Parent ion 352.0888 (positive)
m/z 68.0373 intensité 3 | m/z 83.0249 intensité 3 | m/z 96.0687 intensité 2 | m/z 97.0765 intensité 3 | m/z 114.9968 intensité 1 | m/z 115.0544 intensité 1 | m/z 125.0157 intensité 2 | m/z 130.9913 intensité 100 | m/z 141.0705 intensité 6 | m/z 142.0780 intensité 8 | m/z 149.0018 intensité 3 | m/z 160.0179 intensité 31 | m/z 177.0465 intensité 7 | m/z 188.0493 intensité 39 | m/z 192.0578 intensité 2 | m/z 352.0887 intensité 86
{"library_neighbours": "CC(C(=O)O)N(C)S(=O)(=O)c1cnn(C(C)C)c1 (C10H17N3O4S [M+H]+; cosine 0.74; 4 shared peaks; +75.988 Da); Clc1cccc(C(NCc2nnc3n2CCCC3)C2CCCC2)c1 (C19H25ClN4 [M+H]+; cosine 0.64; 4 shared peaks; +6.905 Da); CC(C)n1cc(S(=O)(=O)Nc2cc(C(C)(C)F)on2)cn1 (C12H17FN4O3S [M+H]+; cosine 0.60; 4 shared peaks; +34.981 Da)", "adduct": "[M+H]+", "formula": "C16H18ClN3O2S", "fragments": "177.0465 C11H10Cl+, 142.0780 C11H10+, 141.0705 C11H9+, 130.9913 C3H3N2O2S+, 97.0765 C5H9N2+, 68.0373 C3H4N2+", "smiles": "CCn1nccc1S(=O)(=O)N1CC=C(c2ccccc2Cl)CC1", "instrument": "Bruker timsTOF Pro 2", "collision_energy": "20/40/60 eV combined", "ccs": "178.3"}
